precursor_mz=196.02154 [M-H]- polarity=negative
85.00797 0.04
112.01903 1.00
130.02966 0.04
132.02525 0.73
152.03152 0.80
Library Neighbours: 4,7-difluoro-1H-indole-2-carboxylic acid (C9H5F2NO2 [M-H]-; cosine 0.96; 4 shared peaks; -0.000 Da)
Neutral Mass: 197.0288
Formula: C9H5F2NO2
Fragments: 152.03152 C8H4F2N-; 132.02525 C8H3FN-; 130.02966 C8H4NO-; 112.01903 C8H2N-
Name: 4,5-DIFLUORO-1H-INDOLE-2-CARBOXYLIC ACID
Smiles: O=C(O)c1cc2c(F)c(F)ccc2[nH]1
Instrument: Orbitrap ID-X
Collision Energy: 60% (normalized)
